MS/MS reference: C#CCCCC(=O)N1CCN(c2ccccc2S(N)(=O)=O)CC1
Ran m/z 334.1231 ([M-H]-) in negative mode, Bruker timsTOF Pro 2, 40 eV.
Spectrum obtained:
     Ion m/z           RA
      77.965           11
      92.049            3
     110.059           46
     131.062           11
     136.077            7
     171.022            7
     199.054           11
     240.081          100
     240.117           11
